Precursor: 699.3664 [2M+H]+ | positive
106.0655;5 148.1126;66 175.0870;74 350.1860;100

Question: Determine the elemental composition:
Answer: C21H23N3O2
Question: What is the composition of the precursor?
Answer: C42H47N6O4+
Question: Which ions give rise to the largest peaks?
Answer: 350.1860 C21H24N3O2+, 175.0870 C10H11N2O+, 148.1126 C10H14N+, 106.0655 C7H8N+
Question: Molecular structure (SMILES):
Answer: CC1CCc2ccccc2N1C(=O)CNc1ccc2c(c1)C(=O)NCC2
Question: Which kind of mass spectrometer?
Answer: Bruker timsTOF Pro 2
Question: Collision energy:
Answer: 20/40/60 eV combined
Question: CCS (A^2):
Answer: 266.3
